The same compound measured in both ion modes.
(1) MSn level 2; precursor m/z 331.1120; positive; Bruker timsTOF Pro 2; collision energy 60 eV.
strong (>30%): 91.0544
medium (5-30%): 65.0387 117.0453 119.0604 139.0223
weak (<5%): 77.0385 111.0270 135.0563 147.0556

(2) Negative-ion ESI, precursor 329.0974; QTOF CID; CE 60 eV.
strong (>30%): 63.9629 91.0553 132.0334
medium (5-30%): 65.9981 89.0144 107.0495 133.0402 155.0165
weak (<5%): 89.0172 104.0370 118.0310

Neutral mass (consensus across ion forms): 330.1047 from 331.1120 as [M+H]+, 330.1047 from 329.0974 as [M-H]-
Deduce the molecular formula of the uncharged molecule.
C17H18N2O3S
Fragment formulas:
from the [M-H]- precursor, 155.0165 C7H7O2S-; 132.0334 C7H4N2O-; 107.0495 C7H7O-; 91.0553 C7H7-; 63.9629 O2S-
Putative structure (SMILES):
Cc1ccc(S(=O)(=O)CCCn2ccc(C)c(C#N)c2=O)cc1
